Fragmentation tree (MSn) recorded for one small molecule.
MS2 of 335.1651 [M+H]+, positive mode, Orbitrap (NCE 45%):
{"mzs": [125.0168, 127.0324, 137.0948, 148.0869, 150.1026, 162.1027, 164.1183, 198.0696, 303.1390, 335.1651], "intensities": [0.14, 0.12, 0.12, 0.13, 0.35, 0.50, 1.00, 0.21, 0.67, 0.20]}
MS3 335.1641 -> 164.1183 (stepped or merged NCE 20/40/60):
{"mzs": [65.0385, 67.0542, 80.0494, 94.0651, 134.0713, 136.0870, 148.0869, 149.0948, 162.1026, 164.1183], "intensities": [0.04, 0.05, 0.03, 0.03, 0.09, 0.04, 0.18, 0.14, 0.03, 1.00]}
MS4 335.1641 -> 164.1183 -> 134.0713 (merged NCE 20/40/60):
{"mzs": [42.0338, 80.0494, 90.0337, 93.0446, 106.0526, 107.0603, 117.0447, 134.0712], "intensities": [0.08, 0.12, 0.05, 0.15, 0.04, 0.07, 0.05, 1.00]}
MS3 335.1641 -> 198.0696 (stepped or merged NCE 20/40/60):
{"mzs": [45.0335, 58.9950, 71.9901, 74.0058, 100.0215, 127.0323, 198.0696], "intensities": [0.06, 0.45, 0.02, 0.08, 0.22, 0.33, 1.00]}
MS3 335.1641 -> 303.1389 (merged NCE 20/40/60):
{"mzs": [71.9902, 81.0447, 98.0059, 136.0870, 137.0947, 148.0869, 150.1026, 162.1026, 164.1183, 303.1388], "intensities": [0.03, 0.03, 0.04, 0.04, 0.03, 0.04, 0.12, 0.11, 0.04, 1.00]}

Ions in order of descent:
C15H23N6OS+ -(C6H9N3OS)-> C9H14N3+ -(C2H6)-> C7H8N3+
C15H23N6OS+ -(C7H11N3)-> C8H12N3OS+
C15H23N6OS+ -(CH4O)-> C14H19N6S+
{"formula": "C15H22N6OS", "smiles": "CCc1c(C)ncnc1N1CCN(c2nc(COC)ns2)CC1"}
